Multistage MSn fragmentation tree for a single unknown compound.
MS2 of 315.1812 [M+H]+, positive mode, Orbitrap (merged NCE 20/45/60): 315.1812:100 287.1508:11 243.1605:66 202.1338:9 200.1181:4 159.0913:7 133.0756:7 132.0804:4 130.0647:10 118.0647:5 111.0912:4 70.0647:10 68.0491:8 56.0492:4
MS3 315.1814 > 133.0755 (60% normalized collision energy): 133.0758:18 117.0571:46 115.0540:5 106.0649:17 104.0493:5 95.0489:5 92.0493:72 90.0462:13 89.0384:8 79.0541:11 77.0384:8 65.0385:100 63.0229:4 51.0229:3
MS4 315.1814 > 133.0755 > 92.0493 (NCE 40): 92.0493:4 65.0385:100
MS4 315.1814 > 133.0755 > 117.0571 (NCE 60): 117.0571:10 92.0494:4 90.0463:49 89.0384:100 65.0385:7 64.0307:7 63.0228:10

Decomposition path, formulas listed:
C17H23N4O2+ -(C9H14N2O2)-> C8H9N2+ -(C2H3N)-> C6H6N+
C17H23N4O2+ -(C9H14N2O2)-> C8H9N2+ -(H2N)-> C8H7N+
Give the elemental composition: C17H22N4O2. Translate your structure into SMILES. CCOC(=O)N1CCN(c2cc(C)nn2-c2ccccc2)CC1.
